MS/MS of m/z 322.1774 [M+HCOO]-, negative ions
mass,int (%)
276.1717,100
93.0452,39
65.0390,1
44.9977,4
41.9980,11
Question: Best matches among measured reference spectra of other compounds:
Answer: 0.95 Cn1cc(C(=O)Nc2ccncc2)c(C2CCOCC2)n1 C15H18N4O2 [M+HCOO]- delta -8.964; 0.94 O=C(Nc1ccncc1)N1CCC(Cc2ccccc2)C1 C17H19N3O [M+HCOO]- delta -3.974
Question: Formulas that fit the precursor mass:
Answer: C15H23N3O2 (+0.6 ppm), C8H23N9S (-1.9 ppm), C10H24ClN7 (+3.7 ppm); 4 CHNOPSFCl formulas within 5 ppm
Question: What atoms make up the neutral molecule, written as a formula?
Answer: C15H23N3O2
Question: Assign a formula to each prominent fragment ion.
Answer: 276.1717 C15H22N3O2-, 93.0452 C5H5N2-, 41.9980 CNO-
Question: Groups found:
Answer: amide, alcohol, long alkyl chain
Question: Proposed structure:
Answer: Cc1nnccc1C(=O)NC1(CO)CCCCCCC1
Question: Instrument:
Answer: Orbitrap ID-X
Question: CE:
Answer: NCE 15/20/60 merged
